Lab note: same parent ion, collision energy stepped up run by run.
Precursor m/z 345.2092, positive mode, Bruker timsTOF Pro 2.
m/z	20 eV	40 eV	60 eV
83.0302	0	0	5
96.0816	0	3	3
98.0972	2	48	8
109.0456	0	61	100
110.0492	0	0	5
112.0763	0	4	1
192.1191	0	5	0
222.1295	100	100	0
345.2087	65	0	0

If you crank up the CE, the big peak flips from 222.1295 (C13H17FNO+) to 109.0456 (C7H6F+).
Selected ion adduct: [M+H]+. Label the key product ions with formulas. 222.1295 C13H17FNO+, 109.0456 C7H6F+, 98.0972 C6H12N+. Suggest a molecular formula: C19H25FN4O. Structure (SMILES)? C1CCCc2nnc(CN3CCCC(OCc4ccccc4F)C3)n21.
